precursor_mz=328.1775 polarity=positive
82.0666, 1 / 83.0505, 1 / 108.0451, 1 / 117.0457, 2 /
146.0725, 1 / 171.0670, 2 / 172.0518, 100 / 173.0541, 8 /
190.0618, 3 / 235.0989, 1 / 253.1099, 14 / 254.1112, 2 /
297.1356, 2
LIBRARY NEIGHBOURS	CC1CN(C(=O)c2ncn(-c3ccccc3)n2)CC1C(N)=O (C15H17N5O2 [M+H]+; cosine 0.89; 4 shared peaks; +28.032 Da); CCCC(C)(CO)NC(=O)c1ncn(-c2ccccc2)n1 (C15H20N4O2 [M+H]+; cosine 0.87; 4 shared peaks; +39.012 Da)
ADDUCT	[M+H]+
CANDIDATE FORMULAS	C17H21N5O2 (+2.1 ppm), C16H26ClN3O2 (-3.5 ppm), C14H31ClNO3P (-8.5 ppm), C15H31Cl2NO2 (-9.1 ppm); 30 CHNOPSFCl formulas within 10 ppm
FORMULA	C17H21N5O2
FRAGMENTS	253.1099 C14H13N4O+; 172.0518 C9H6N3O+
SMILES	CNC(=O)CC1CCN(C(=O)c2ncn(-c3ccccc3)n2)CC1
INSTRUMENT	Bruker timsTOF Pro 2
COLLISION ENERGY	40 eV
CCS	182.3
